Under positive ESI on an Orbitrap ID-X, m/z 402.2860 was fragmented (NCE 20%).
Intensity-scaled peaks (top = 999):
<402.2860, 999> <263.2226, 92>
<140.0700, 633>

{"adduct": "[M+H]+", "neutral_mass": "401.2791", "formula": "C22H35N5O2", "fragments": "263.2226 C15H27N4+; 140.0700 C7H10NO2+", "smiles": "Cc1cc(CN(CC(C)C)C(=O)C2CCN(C)C(=O)C2)nc(N2CCCCC2)n1"}
